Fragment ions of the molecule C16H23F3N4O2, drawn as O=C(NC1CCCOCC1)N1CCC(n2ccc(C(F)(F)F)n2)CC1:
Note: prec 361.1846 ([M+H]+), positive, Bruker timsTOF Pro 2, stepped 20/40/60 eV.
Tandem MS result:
# m/z|relative abundance|label
81.071|36|C6H9+
84.082|215|C5H10N+
110.061|27|
117.027|27|
137.033|56|C4H4F3N2+
220.107|999|C9H13F3N3+
246.085|248|C10H11F3N3O+
361.185|733|C16H24F3N4O2+
